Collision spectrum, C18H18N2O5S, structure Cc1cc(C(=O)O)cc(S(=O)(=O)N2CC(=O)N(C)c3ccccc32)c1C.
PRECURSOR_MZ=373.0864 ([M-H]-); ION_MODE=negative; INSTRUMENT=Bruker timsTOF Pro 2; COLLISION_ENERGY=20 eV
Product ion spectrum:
High [above 30% of base peak]: 373.087 [C18H17N2O5S-], 225.034 [C9H9N2O3S-], 161.072 [C9H9N2O-], 213.023 [C9H9O4S-], 148.053 [C9H8O2-] | Mid [5-30%]: 168.026 [C8H8O2S-], 169.032 [C8H9O2S-], 329.097 [C17H17N2O3S-], 212.014
